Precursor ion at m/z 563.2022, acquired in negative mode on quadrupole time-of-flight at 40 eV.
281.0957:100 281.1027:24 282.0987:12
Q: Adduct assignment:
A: [2M-H]-
Q: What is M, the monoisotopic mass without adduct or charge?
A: 282.1038
Q: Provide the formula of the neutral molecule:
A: C13H18N2O3S
Q: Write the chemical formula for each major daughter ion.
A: 281.0957 C13H17N2O3S-
Q: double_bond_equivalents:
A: 6
